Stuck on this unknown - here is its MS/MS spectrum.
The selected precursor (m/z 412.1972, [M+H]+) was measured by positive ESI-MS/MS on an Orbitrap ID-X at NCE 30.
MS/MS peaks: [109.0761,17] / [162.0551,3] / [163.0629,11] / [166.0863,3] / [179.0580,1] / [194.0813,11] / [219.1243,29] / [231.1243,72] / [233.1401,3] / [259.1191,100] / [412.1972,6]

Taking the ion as [M+H]+, the neutral mass is 412.1972 - 1.0073 = 411.1899 Da.
Formula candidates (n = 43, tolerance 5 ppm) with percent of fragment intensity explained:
C16H26ClN9O2 +0.3 ppm, 100%
C15H26N9O3P +0.7 ppm, 100%
C21H25N5O4 -1.8 ppm, 100%
Fragment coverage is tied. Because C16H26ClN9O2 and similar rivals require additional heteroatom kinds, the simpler C21H25N5O4 is chosen (-1.8 ppm; RDBE 12).
My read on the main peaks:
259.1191 C13H15N4O2+, loss of C8H11NO2
233.1401 C12H17N4O+, loss of C9H9NO3
231.1243 C12H15N4O+, loss of C9H11NO3
219.1243 C11H15N4O+, loss of C10H11NO3
194.0813 C10H12NO3+, loss of C11H14N4O
163.0629 C9H9NO2+, loss of C12H17N4O2
109.0761 C6H9N2+, loss of C15H17N3O4
Formula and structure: C21H25N5O4; COc1ccc(NC(=O)Cn2c(-n3nc(C)cc3C)nc(C)c(C)c2=O)c(OC)c1
